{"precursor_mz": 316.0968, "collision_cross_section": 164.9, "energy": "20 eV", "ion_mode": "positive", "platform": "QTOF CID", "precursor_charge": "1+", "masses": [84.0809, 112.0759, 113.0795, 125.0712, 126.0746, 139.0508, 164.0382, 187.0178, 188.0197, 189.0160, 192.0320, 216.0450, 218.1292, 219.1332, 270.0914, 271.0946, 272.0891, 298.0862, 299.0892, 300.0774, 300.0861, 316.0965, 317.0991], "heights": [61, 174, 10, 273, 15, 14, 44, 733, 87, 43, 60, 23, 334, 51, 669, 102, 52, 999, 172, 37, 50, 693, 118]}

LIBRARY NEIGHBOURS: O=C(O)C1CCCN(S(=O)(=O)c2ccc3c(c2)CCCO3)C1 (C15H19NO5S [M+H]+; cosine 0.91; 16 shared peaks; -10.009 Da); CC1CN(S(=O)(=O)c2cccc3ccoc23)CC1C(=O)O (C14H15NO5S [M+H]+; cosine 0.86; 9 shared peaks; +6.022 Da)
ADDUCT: [M+H]+
NEUTRAL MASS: 315.0889
FORMULA: C12H17N3O5S
SMILES: O=C(O)C1CCCN(S(=O)(=O)c2cnn3c2OCCC3)C1
